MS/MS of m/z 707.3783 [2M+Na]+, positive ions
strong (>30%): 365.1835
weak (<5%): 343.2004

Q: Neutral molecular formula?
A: C20H26N2O3
Q: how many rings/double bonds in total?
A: 9
Q: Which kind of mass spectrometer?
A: Bruker timsTOF Pro 2
Q: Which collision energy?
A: 40 eV
Q: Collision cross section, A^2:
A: 267.7
